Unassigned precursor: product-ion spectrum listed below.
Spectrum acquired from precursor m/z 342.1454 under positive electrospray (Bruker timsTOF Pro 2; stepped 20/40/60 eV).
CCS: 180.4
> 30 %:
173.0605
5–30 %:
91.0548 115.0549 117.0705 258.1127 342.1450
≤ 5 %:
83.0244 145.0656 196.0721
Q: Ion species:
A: [M+H]+
Q: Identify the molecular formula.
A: C18H19N3O4
Q: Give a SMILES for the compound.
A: Cc1noc(C2CC(O)CN2C(=O)c2oc3c(C)cccc3c2C)n1
